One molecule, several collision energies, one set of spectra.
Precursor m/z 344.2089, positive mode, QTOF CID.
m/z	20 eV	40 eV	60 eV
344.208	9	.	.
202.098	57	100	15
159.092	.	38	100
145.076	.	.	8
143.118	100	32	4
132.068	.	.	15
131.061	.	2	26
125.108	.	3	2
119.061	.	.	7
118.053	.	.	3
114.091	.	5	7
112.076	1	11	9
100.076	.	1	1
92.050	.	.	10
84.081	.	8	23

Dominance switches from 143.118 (C7H15N2O+) to 159.092 (C10H11N2+) across the collision energy range.
State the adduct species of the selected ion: [M+H]+
Note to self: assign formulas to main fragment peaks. 202.098 C11H12N3O+, 159.092 C10H11N2+, 143.118 C7H15N2O+, 132.068 C8H8N2+, 131.061 C8H7N2+, 112.076 C6H10NO+, 84.081 C5H10N+
Molecular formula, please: C18H25N5O2
Structure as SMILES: CNC(=O)C1CCCN(C(=O)NCCCc2nc3ccccc3[nH]2)C1
